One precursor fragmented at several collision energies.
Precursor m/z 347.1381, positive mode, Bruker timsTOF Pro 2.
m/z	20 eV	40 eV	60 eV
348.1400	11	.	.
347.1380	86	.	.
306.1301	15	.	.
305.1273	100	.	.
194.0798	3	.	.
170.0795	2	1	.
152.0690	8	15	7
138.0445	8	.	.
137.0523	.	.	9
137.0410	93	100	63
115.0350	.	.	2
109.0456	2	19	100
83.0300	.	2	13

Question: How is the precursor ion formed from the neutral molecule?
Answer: [M+H]+
Question: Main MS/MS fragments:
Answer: 305.1273 C14H17F4N2O+, 152.0690 C6H9F3N+
Question: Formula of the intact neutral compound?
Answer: C16H18F4N2O2
Question: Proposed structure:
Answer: CC(=O)N1CC(NC(=O)c2ccc(F)c(C)c2)CCC1C(F)(F)F
